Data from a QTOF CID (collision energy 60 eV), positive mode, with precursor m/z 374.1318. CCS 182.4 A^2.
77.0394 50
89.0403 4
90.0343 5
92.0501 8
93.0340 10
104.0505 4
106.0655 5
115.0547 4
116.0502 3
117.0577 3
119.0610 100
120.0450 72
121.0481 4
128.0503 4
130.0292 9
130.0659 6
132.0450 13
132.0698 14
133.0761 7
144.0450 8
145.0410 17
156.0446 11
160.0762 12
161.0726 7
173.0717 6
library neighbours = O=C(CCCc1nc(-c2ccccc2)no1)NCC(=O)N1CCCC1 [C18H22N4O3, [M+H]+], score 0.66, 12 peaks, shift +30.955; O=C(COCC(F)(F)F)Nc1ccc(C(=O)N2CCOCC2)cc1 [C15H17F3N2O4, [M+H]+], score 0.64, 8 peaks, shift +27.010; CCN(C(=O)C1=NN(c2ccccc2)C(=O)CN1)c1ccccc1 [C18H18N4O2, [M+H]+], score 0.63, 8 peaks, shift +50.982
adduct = [M+H]+
formula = C19H17F2N3O3
smiles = O=C(CCCc1nc(-c2ccccc2)no1)Nc1ccccc1OC(F)F
